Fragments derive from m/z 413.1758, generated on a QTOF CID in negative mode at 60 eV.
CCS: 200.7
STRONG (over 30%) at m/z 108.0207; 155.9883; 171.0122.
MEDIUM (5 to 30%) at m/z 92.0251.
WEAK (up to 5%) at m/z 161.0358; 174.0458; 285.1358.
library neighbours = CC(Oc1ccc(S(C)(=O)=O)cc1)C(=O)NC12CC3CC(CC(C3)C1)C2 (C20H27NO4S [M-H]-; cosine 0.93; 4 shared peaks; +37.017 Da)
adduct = [M+HCOO]-
neutral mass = 368.1770
candidate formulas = C18H28N2O4S (+1.7 ppm), C15H26F6O3 (-2.8 ppm), C23H25FO3 (-3.2 ppm), C21H24F4O (+3.4 ppm), C17H31Cl2FN2O (-5.8 ppm); 65 CHNOPSFCl formulas within 10 ppm
formula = C18H28N2O4S
fragments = 171.0122 C7H7O3S-; 155.9883 C6H4O3S-; 108.0207 C6H4O2-; 92.0251 C6H4O-
smiles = CC1CCCN(C(=O)CCCOc2ccc(S(C)(=O)=O)cc2)C1CN
